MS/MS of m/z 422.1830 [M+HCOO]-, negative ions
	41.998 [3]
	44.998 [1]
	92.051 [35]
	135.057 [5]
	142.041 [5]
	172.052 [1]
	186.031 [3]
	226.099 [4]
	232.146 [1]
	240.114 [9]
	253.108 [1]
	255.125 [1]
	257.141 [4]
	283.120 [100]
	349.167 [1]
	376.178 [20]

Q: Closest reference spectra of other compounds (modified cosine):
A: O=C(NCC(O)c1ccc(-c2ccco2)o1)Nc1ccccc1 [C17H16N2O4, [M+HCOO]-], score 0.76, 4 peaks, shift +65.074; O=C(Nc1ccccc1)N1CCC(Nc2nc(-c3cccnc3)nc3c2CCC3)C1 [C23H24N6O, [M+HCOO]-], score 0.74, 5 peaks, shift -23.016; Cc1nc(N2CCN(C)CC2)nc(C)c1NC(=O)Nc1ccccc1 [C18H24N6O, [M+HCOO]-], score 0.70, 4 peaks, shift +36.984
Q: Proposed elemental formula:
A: C21H23N5O2
Q: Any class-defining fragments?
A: 41.998 = cyanate
Q: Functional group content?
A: amide; benzene ring; piperidine; imidazole
Q: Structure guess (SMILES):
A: O=C(c1ccc2nc[nH]c2c1)N1CCC(Cn2nc3c(cc2=O)CCC3)CC1
Q: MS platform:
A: Orbitrap ID-X
Q: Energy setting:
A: NCE 60
